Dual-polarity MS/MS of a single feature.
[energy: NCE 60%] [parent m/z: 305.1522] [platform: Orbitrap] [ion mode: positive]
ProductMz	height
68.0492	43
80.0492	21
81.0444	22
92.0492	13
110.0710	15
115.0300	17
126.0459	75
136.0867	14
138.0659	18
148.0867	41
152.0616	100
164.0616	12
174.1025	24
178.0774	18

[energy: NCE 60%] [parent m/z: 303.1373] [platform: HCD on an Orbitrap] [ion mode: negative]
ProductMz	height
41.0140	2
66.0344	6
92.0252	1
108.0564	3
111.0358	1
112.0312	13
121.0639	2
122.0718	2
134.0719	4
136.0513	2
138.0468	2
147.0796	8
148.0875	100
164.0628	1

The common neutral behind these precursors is 304.1449 from 305.1522 as [M+H]+, 304.1446 from 303.1373 as [M-H]-.
Formula: C14H17FN6O
Fragments: from the [M+H]+ precursor, 174.1025 C10H12N3+; 152.0616 C7H7FN3+; 148.0867 C8H10N3+; 126.0459 C5H5FN3+; 68.0492 C4H6N+
Smiles: Fc1cnc(NCC2CCC(c3nc(C4CC4)n[nH]3)O2)nc1
